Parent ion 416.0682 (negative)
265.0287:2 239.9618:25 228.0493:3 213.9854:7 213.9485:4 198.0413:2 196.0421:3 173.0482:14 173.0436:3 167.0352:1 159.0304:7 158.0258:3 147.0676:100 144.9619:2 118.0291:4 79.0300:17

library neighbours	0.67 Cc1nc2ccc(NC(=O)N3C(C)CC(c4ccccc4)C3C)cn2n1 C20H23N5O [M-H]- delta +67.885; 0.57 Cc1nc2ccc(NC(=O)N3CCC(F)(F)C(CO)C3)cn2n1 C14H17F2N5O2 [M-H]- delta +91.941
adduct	[M-H]-
formula	C19H17Cl2N5O2
rdbe	13
smiles	Cc1nc2ccc(NC(=O)C3CCCN3C(=O)c3ccc(Cl)c(Cl)c3)cn2n1
name	1-(3,4-dichlorobenzoyl)-N-{2-methyl-[1,2,4]triazolo[1,5-a]pyridin-6-yl}pyrrolidine-2-carboxamide
instrument	Bruker timsTOF Pro 2
collision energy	60 eV
ccs	200.3
